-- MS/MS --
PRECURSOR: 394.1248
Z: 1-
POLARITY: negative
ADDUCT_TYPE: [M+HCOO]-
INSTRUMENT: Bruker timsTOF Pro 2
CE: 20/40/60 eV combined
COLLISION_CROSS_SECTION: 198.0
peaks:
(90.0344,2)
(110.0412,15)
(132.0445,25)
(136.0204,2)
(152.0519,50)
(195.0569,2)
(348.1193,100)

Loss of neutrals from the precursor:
CH2O2 (formic acid from the adduct) to 348.1193
Proposed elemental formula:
C17H20FN3O2S
Enter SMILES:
CC(C)c1nc(C(C)NC(=O)c2cc(NC(C)=O)ccc2F)cs1
Putative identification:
5-acetamido-2-fluoro-N-{1-[2-(propan-2-yl)-1,3-thiazol-4-yl]ethyl}benzamide
